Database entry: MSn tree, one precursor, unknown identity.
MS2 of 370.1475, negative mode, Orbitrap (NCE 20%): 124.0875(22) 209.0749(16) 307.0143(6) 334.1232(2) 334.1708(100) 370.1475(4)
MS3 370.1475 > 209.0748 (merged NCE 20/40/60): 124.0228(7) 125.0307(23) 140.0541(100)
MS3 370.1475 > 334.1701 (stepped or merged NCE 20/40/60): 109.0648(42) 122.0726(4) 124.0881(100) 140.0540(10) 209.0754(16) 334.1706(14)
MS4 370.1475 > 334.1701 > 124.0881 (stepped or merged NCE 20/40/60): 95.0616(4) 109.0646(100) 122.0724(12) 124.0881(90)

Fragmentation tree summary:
C16H25ClN5OS- -(C6H12ClN3)-> C10H13N2OS-
C16H25ClN5OS- -(ClH)-> C16H24N5OS- -(C10H14N2OS)-> C6H10N3-
{"adduct": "[M+Cl]-", "formula": "C16H25N5OS", "smiles": "CCc1cc(NC(=O)NC(C)c2nc(C(C)(C)C)cs2)n(C)n1"}
